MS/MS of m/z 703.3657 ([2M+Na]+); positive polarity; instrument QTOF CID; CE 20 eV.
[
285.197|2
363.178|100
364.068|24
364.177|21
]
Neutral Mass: 340.1899
Formula: C19H24N4O2
Rdbe: 10
